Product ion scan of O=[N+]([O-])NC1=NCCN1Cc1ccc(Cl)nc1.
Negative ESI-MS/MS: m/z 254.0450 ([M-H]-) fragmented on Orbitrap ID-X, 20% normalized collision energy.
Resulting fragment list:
m/z 41.998 / 5; 45.993 / 63; 153.022 / 47; 210.043 / 4; 254.044 / 100
